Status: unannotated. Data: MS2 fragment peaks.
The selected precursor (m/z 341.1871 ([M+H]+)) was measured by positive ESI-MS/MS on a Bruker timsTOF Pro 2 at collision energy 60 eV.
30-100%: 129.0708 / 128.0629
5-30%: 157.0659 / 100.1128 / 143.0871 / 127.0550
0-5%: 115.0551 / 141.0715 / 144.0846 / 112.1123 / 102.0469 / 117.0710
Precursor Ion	C20H25N2O3+
Formula	C20H24N2O3
Rdbe	10
Smiles	CC1CCN(C(=O)CN2C(=O)CC3(CCc4ccccc43)C2=O)CC1
